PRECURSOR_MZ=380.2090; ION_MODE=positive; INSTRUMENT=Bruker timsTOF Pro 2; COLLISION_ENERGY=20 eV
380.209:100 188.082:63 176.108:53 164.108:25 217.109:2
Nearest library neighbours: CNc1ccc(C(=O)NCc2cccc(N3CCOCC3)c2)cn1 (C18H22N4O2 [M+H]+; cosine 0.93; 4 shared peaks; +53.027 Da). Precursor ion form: [M+H]+. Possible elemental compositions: C21H25N5O2 (+2.4 ppm), C13H29N7O4S (+4.1 ppm), C12H28F3N5O5 (-6.7 ppm), C19H35Cl2NO2 (-7.3 ppm), C15H29F4NO5 (+9.3 ppm); 43 CHNOPSFCl formulas within 10 ppm. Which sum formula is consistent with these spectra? C21H25N5O2. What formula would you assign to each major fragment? 188.082 C10H10N3O+, 176.108 C11H14NO+, 164.108 C10H14NO+. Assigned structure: C1CN(c2ccccc2CNC(=O)c2cc3c(C)nn(C)c3nc2C)CCO1.
